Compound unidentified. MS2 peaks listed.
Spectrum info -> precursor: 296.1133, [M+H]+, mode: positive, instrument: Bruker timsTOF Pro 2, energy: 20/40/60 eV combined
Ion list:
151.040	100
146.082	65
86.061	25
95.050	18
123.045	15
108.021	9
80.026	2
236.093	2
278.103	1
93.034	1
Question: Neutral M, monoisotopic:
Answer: 295.1056
Question: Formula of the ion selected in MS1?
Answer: C14H18NO6+
Question: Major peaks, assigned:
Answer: 151.040 C8H7O3+, 146.082 C6H12NO3+, 123.045 C7H7O2+, 95.050 C6H7O+, 86.061 C4H8NO+
Question: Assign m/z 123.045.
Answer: C7H7O2+
Question: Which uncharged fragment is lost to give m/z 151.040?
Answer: C6H11NO3
Question: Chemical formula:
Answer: C14H17NO6
Question: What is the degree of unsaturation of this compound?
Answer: 7
Question: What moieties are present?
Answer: carboxylic acid; amide; phenol; methoxy; benzene ring; morpholine
Question: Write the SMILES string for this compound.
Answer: c1c(OC)ccc(O)c1C(=O)N1CCOCC1CC(=O)O
